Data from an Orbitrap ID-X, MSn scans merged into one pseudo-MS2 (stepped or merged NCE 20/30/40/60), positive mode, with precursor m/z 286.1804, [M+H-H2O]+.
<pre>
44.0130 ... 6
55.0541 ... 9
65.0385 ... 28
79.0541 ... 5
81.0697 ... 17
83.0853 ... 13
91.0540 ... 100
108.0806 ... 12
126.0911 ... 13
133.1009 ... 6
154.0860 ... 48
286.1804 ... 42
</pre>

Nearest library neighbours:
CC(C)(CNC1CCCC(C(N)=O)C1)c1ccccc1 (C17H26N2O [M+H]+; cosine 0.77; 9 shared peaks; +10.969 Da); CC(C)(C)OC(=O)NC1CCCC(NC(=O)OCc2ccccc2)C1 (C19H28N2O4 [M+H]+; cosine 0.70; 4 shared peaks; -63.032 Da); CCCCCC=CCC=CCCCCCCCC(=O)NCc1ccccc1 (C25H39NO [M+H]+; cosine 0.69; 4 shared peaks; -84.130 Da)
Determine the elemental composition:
C18H25NO3
Loss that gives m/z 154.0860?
C10H12
Structure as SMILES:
CC(CCc1ccccc1)NC(=O)C1CCCCC1C(=O)O
